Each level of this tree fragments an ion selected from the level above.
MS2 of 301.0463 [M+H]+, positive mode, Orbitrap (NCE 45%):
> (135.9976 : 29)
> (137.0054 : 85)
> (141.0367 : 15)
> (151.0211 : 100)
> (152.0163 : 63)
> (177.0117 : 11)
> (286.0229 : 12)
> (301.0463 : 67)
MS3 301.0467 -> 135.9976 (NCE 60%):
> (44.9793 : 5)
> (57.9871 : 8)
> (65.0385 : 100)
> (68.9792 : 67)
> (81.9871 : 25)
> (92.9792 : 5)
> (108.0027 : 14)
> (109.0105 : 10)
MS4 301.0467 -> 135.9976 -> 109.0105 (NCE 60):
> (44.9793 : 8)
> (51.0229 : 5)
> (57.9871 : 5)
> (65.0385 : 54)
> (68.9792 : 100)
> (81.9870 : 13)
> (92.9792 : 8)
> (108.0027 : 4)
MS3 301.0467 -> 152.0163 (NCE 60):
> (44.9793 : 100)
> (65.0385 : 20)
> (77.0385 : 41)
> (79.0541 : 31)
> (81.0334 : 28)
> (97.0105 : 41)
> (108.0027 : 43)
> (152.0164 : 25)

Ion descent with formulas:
C15H13N2OS2+ -(C8H9N2S)-> C7H4OS+
C15H13N2OS2+ -(C8H7NS)-> C7H6NOS+
FORMULA: C15H12N2OS2
SMILES: c1c(NC(=O)c2cccc(SC)c2)ccc2scnc12
